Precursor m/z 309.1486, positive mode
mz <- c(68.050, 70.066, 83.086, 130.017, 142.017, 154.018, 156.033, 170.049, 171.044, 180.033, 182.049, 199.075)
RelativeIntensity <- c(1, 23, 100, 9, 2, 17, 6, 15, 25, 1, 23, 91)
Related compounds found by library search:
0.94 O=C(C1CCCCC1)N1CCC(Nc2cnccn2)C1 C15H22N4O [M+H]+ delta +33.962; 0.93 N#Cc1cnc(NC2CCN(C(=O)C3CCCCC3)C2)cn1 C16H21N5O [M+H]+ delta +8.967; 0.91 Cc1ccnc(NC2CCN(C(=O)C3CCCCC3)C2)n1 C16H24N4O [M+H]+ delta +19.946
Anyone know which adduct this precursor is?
[M+H]+
So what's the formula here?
C15H21ClN4O
Compound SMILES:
O=C(C1CCCCC1)N1CCC(Nc2ncc(Cl)cn2)C1
MS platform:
Bruker timsTOF Pro 2
Energy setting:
40 eV
CCS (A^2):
175.8
